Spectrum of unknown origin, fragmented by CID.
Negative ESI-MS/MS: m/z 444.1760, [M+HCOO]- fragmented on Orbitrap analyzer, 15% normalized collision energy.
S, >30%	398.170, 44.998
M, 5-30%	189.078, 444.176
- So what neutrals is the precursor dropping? CH2O2 (formic acid from the adduct) to 398.170
- What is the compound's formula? C19H24F3N3O3
- Structure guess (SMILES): CC(C)N(CC(N)=O)C(=O)C1CCN(C(=O)c2ccc(C(F)(F)F)cc2)CC1
